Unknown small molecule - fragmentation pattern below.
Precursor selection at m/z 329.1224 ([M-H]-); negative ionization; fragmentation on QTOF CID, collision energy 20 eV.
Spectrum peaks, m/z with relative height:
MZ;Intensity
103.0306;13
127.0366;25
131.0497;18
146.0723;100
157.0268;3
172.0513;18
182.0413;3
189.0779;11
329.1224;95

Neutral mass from [M-H]-: 329.1224 + 1.0073 = 330.1297 Da.
There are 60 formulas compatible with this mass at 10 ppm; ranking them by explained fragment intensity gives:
C12H14N10O2 -1.3 ppm, 100%
C17H16F2N4O +1.4 ppm, 100%
C10H13F3N10 +6.1 ppm, 100%
Product-ion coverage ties C17H16F2N4O with C12H14N10O2; formula assigned as C17H16F2N4O (+1.4 ppm, RDBE 11).
Formulas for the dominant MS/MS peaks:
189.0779 C9H9N4O-, loss of C8H6F2
172.0513 C9H6N3O-, loss of C8H9F2N
146.0723 C8H8N3-, loss of C9H7F2NO
127.0366 C7H5F2-, loss of C10H10N4O
103.0306 C6H3N2-, loss of C11H12F2N2O
Substructure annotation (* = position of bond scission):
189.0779 *NC(=O)CN(C)c1ccc(C#N)cn1
172.0513 *C(=O)CN(C)c1ccc(C#N)cn1
146.0723 *CN(C)c1ccc(C#N)cn1
127.0366 *Cc1cc(F)cc(F)c1
Taken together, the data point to C(#N)c1ccc(N(C)CC(=O)NCCc2cc(F)cc(F)c2)nc1 (C17H16F2N4O).
